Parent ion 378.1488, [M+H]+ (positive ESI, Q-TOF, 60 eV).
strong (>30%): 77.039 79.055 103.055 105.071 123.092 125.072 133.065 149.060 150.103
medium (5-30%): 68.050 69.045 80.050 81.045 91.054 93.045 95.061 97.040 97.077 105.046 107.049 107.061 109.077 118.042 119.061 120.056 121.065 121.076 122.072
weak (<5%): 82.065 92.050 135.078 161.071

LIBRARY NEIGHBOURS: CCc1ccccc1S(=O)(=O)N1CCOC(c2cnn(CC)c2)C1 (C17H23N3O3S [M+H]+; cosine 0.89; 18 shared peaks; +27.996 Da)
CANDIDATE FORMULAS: C18H23N3O4S (+1.6 ppm), C13H23F4N3O3S (+5.0 ppm), C14H23N3O9 (-5.1 ppm), C17H26Cl2FN3O (-5.8 ppm), C11H23F3N5O4P (-6.5 ppm); 99 CHNOPSFCl formulas within 10 ppm
FORMULA: C18H23N3O4S
GROUPS: sulfonamide, benzene ring, morpholine, pyrazole
SMILES: CCn1cc(C2CN(S(=O)(=O)c3ccc4c(c3)CC(C)O4)CCO2)cn1
